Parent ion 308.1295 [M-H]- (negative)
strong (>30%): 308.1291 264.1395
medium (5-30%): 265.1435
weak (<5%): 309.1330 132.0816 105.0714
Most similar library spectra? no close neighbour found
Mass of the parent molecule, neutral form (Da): 309.1365
Which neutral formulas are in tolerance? C19H19NO3 (+0.9 ppm), C14H28ClNS2 (+5.2 ppm), C11H24ClN5OS (-7.2 ppm), C12H24FN3OS2 (+7.4 ppm), C16H23NO3S (-10.0 ppm); 32 CHNOPSFCl formulas within 10 ppm
Give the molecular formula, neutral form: C19H19NO3
Top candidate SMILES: CC(C(=O)N1CCc2c(cccc2C(=O)O)C1)c1ccccc1
MS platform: Bruker timsTOF Pro 2
CE: 20 eV
CCS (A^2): 193.0
